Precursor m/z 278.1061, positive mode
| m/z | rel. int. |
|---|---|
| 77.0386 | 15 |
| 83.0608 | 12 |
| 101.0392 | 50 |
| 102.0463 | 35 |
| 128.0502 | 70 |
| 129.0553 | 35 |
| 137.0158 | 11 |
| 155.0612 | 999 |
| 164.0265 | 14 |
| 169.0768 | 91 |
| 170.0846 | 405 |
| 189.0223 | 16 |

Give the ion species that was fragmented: [M+H]+. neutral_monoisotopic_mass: 277.0982. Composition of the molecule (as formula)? C14H16ClN3O. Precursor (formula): C14H17ClN3O+. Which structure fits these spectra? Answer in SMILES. CCC(=O)NC(c1ccc(Cl)cc1)c1nccn1C. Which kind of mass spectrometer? Bruker timsTOF Pro 2. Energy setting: 60 eV. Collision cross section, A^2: 164.1.
